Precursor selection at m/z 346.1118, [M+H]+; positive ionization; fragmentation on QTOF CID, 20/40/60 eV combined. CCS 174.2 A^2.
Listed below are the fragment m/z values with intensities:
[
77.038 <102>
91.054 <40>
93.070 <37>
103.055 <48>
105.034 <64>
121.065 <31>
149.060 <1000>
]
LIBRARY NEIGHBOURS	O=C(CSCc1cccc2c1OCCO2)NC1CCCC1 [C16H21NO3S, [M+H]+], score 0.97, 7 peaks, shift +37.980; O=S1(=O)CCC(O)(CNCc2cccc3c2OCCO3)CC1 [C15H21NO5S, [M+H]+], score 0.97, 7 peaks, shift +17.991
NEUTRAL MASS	345.1035
FORMULA	C18H19NO4S
DIAGNOSTIC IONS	91.054 = benzyl/tropylium; 77.038 = phenyl
NAME	2-[(2,3-dihydro-1,4-benzodioxin-5-yl)methanesulfinyl]-N-(4-methylphenyl)acetamide
SMILES	O1CCOc2c(CS(=O)CC(=O)Nc3ccc(C)cc3)cccc21
